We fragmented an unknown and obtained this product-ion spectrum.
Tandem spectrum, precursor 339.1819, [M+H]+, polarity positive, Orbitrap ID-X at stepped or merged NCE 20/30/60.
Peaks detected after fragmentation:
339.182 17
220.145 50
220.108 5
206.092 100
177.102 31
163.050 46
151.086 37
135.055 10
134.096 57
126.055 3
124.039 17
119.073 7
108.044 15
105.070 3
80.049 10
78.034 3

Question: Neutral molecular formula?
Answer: C19H22N4O2
Question: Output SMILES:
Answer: CNC(=O)c1ccc(C(=O)N2CCN(C)CC2c2ccccc2)cn1
